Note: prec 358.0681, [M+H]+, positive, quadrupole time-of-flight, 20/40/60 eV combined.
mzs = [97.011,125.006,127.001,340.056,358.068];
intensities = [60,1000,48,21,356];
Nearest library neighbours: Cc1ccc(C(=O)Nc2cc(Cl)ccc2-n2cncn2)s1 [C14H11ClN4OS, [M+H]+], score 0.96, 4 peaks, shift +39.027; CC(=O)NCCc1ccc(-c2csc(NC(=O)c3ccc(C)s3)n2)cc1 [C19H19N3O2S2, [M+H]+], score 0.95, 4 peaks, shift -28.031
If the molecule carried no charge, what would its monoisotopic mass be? 357.0606
Formulas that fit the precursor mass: C17H15N3O2S2 (+0.7 ppm), C12H16ClN7S2 (+3.1 ppm), C9H18Cl2N7O2P (-8.0 ppm), C16H14ClF2NO4 (+8.1 ppm), C12H13F2N7S2 (-9.4 ppm); 124 CHNOPSFCl formulas within 10 ppm
Predicted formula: C17H15N3O2S2
What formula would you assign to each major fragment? 125.006 C6H5OS+, 97.011 C5H5S+
Any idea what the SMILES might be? CC(=O)Nc1ccc(-c2csc(NC(=O)c3ccc(C)s3)n2)cc1
